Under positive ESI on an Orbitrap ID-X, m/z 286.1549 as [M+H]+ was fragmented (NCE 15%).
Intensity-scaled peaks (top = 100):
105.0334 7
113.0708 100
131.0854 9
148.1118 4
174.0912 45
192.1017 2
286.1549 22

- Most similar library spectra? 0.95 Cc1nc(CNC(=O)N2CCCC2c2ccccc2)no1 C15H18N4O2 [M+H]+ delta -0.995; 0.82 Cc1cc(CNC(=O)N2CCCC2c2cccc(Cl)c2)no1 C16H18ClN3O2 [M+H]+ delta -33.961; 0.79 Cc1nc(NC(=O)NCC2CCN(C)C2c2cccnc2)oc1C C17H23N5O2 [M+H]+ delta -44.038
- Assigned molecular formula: C16H19N3O2
- Fragmentation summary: 174.0912 C11H12NO+; 131.0854 C10H11+; 113.0708 C5H9N2O+
- What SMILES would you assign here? Cc1cc(CNC(=O)N2CCCC2c2ccccc2)no1
